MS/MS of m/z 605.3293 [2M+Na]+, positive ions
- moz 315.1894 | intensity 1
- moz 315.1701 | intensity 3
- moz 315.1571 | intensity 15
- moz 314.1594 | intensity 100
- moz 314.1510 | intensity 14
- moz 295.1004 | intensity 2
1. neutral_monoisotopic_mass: 291.1695
2. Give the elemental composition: C14H21N5O2
3. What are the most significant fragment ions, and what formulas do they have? 314.1594 C14H21N5NaO2+
4. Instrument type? Bruker timsTOF Pro 2
5. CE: 20 eV
6. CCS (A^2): 235.9
